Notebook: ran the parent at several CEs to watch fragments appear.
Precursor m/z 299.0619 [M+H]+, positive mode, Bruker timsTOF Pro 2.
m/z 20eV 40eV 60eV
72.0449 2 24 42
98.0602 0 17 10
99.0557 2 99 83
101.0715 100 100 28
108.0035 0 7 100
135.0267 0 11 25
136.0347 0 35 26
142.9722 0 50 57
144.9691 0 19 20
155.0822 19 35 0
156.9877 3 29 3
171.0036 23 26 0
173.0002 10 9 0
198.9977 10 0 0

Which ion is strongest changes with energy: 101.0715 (C4H9N2O+) at the low end, 108.0035 (C6H4S+) at the high end.
Main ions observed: 171.0036 C8H8ClS+; 156.9877 C7H6ClS+; 155.0822 C7H11N2O2+; 142.9722 C6H4ClS+; 136.0347 C8H8S+; 135.0267 C8H7S+; 108.0035 C6H4S+; 101.0715 C4H9N2O+. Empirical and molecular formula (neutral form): C13H15ClN2O2S. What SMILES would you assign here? c1cccc(SCCC(=O)N2CCNC(=O)C2)c1Cl.
